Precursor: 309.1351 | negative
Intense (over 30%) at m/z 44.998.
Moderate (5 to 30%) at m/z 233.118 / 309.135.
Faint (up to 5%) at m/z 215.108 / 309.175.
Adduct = [M+HCOO]-
Formula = C15H20O4
Fragments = 233.118 C14H17O3-
Class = Prenol lipids
Smiles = CC1=C2C(=CC(C)(CO)C2O)C(=O)C(C)(O)C12CC2
Name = (3S,6S,7R)-illudin S
Instrument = Orbitrap ID-X
Collision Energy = NCE 15%
